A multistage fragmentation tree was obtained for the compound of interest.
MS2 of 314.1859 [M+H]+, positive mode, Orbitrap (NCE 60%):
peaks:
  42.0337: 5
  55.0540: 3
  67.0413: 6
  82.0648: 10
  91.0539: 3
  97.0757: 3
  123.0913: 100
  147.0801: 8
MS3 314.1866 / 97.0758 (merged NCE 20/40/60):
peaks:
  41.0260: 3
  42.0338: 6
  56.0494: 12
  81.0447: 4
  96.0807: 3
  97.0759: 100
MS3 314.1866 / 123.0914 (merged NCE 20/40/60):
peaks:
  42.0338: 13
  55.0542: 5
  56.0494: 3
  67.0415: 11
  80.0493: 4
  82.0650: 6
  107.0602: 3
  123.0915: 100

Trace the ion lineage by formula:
C18H24N3O2+, minus C13H15NO2 gives C5H9N2+
C18H24N3O2+, minus C11H13NO2 gives C7H11N2+
- Which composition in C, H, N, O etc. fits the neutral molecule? C18H23N3O2
- Give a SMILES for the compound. c12ccc(OC)cc1C(C(=O)NC(C)c1cn(C)nc1C)CC2
